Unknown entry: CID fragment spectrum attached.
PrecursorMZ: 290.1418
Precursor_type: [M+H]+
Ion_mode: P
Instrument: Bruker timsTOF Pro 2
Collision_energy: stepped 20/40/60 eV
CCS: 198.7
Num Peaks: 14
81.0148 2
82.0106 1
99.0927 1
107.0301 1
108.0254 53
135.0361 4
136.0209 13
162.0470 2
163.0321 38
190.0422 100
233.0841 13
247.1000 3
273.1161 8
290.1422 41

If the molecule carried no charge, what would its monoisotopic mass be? 289.1339. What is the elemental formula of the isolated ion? C14H17FN5O+. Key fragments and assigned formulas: 190.0422 C9H5FN3O+, 136.0209 C7H3FNO+, 108.0254 C6H3FN+. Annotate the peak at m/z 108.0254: C6H3FN+. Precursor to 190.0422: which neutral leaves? C5H12N2. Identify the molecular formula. C14H16FN5O. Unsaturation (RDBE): 9. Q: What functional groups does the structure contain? amide, secondary amine, benzene ring, piperazine, aryl fluoride. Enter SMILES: CC1CNCCN1C(=O)c1ccc(-n2cncn2)c(F)c1.
